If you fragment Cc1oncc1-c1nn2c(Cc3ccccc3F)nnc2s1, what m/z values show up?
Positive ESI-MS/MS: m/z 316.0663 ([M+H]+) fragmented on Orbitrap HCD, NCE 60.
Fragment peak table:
43.0178 19
73.9931 13
83.9901 17
96.9854 3
109.0447 100
111.0010 4
126.0007 3
134.0400 3
135.0478 6
136.0556 15
137.0634 2
165.0117 2
189.0355 5
190.0434 16
208.0342 4
209.0419 20
